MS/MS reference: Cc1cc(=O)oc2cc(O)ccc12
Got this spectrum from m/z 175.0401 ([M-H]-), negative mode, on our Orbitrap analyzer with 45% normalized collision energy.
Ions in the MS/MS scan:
ProductMz    Height
-------------------
  175.040     100.0
  133.029      65.0
  147.045      38.3
  131.050      35.4
  119.050      29.2
   44.998      15.1
  123.045      14.4
